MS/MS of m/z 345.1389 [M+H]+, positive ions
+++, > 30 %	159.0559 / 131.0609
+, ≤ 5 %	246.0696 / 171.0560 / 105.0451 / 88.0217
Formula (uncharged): C17H20N4O2S. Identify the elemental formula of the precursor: C17H21N4O2S+. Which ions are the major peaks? 159.0559 C9H7N2O+; 131.0609 C8H7N2+; 105.0451 C6H5N2+. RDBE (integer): 10. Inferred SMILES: CN(C(=O)C1CSCN1C(=O)Cc1cn2ccccc2n1)C1CC1. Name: N-cyclopropyl-3-(2-{imidazo[1,2-a]pyridin-2-yl}acetyl)-N-methyl-1,3-thiazolidine-4-carboxamide. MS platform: Bruker timsTOF Pro 2. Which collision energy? 40 eV. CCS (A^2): 177.2.
